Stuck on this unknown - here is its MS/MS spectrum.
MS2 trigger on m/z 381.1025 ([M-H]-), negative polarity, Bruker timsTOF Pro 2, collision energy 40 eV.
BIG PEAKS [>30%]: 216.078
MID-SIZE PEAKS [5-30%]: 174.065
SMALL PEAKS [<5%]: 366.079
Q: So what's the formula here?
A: C19H18N4O3S
Q: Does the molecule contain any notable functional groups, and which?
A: amide; methoxy; benzene ring
Q: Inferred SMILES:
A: COc1ccc(-c2nsc(NC(=O)c3cc(NC(C)=O)ccc3C)n2)cc1
